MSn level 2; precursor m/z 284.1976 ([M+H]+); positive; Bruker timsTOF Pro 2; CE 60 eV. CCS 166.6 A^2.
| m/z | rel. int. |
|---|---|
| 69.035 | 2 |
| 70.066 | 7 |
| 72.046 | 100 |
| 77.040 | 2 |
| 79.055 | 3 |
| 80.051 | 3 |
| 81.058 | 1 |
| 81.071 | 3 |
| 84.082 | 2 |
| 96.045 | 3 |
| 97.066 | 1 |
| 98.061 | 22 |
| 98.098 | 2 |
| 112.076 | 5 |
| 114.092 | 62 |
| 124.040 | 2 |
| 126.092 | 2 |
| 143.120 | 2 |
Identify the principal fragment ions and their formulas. 114.092 C6H12NO+; 112.076 C6H10NO+; 98.061 C5H8NO+; 79.055 C6H7+; 72.046 C3H6NO+; 70.066 C4H8N+
Give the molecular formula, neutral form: C14H25N3O3
Elucidated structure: CCC1OCCC1NC(=O)N1CCC(C(=O)N(C)C)C1
